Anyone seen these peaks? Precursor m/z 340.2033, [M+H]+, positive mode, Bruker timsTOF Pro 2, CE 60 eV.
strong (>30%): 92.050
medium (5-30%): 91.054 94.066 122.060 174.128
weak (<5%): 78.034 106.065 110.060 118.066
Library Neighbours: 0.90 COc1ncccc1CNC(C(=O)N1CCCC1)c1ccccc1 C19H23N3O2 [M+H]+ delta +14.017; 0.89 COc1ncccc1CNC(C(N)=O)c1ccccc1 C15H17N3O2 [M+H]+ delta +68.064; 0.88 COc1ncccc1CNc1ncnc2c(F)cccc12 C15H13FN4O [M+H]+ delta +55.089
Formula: C20H25N3O2
Smiles: COc1ncccc1CNC(C(=O)N1CCCCC1)c1ccccc1
